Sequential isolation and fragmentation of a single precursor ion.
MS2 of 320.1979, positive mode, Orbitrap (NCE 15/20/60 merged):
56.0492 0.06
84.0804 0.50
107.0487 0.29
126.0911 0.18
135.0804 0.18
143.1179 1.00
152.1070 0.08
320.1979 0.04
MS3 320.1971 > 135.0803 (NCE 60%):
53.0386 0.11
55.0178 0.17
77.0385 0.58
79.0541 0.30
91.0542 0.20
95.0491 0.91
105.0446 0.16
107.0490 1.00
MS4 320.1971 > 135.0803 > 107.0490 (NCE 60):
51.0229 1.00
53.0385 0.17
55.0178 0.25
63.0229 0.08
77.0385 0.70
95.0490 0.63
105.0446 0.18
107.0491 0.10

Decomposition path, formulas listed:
C17H26N3O3+ -(C8H15N3O2)-> C9H11O+ -(C2H4)-> C7H7O+
1. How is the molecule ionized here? [M+H]+
2. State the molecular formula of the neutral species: C17H25N3O3
3. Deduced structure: CC(=O)N1CCC(NC(=O)NC(C)Cc2ccc(O)cc2)CC1
